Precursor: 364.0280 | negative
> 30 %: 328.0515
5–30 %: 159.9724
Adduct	[M+Cl]-
Formula	C15H17Cl2NO3
Fragments	328.0515 C15H16Cl2NO3-, 159.9724 C6H4Cl2N-
Smiles	C(C(C)C(=O)Nc1cc(Cl)ccc1Cl)C1CC(C)OC1=O
Name	N-(2,5-dichlorophenyl)-2-methyl-3-(5-methyl-2-oxotetrahydro-3-furanyl)propanamide
Instrument	Orbitrap ID-X
Collision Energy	20% (normalized)
